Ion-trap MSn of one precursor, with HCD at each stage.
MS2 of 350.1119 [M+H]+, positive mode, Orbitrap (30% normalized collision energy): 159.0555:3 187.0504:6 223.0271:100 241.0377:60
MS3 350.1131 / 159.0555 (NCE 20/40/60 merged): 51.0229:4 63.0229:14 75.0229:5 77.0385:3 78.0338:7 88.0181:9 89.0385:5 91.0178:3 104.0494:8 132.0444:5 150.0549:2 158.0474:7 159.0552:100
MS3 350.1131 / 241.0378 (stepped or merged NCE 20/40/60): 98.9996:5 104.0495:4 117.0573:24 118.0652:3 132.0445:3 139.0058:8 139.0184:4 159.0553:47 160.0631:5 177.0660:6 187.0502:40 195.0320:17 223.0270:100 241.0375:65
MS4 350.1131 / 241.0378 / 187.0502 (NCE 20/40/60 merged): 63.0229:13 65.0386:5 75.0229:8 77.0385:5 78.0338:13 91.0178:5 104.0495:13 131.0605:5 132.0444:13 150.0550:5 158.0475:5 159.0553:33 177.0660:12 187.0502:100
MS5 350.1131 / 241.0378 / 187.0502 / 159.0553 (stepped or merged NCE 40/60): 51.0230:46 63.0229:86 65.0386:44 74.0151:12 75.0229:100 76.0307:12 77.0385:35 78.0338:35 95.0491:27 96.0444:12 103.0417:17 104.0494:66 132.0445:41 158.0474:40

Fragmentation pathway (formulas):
C14H17ClN7O2+, minus C5H10ClN5O gives C9H7N2O+
formula	C14H16ClN7O2
smiles	CN(C)c1n[nH]c(NC(=O)c2ccc(Cl)c(N3CCNC3=O)c2)n1
